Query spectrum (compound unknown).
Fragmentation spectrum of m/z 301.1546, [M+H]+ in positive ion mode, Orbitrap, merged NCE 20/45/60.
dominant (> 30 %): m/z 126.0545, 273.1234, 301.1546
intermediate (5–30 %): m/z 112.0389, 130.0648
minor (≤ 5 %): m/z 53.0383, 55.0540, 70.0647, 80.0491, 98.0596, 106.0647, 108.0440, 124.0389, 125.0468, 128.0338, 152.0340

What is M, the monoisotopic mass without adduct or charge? 300.1474. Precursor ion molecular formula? C17H21N2O3+. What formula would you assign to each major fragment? 273.1234 C15H17N2O3+; 130.0648 C9H8N+; 126.0545 C6H8NO2+; 80.0491 C5H6N+. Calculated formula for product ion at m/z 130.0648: C9H8N+. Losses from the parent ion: C2H4 (ethylene) to 273.1234. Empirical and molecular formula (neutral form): C17H20N2O3. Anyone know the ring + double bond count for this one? 9. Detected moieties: amide, benzene ring, pyridine. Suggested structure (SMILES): CCOc1cn(C)c(C(=O)Nc2ccccc2CC)cc1=O.
